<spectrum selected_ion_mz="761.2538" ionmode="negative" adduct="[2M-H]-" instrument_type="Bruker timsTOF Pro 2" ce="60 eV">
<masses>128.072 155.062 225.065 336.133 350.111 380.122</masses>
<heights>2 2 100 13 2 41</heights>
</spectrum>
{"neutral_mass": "381.1300", "formula": "C18H18F3N3O3", "smiles": "O=C(c1cnn(-c2ccccc2C)c1C(F)(F)F)N1CCC(C)(C(=O)O)C1", "name": "3-methyl-1-[1-(2-methylphenyl)-5-(trifluoromethyl)-1H-pyrazole-4-carbonyl]pyrrolidine-3-carboxylic acid"}
